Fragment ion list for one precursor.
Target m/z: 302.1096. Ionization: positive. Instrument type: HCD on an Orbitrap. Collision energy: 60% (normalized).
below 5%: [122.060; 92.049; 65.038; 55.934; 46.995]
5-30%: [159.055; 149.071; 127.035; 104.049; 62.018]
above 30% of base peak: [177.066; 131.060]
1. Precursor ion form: [M+H]+
2. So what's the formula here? C16H13F2N3O
3. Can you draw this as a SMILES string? c1(C(=O)NCc2cc(F)cc(F)c2)cn2cccc(C)c2n1
4. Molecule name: N-[(3,5-DIFLUOROPHENYL)METHYL]-8-METHYLIMIDAZO[1,2-A]PYRIDINE-2-CARBOXAMIDE
